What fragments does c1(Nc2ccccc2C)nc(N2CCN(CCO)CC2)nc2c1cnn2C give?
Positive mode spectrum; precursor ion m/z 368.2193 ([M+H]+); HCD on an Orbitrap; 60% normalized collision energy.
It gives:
| ProductMz | Relative |
| ---: | ---: |
| 44.0495 | 2.0 |
| 70.0651 | 6.9 |
| 88.0757 | 6.2 |
| 91.0543 | 3.7 |
| 114.0915 | 2.2 |
| 116.0496 | 3.8 |
| 149.0823 | 4.0 |
| 155.0605 | 3.5 |
| 194.0715 | 2.0 |
| 196.0872 | 3.7 |
| 211.0982 | 2.2 |
| 213.1138 | 3.0 |
| 238.1089 | 51.8 |
| 239.1294 | 3.9 |
| 279.1356 | 2.1 |
| 281.1512 | 100.0 |
| 307.1669 | 5.1 |
